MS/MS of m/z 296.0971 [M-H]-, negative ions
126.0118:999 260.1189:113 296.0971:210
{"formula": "C17H16ClN3", "fragments": "260.1189 C17H14N3-, 126.0118 C6H5ClN-", "neutral_losses": "ClH (hydrogen chloride) to 260.1189", "smiles": "Cc1cccc(-c2[nH]ncc2CNc2ccc(Cl)cc2)c1", "instrument": "Bruker timsTOF Pro 2", "collision_energy": "20 eV", "ccs": "175.9"}
